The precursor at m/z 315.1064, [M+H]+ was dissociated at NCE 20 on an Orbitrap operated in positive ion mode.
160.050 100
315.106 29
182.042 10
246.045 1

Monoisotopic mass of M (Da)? 314.0991. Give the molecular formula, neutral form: C13H13F3N4O2. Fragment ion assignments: 182.042 C6H7F3NO2+; 160.050 C8H6N3O+. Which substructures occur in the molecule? amide; pyridine; morpholine; pyrazole; trifluoromethyl. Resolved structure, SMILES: c1(N)ccn2ncc(C(=O)N3CCOC(C(F)(F)F)C3)c2c1.
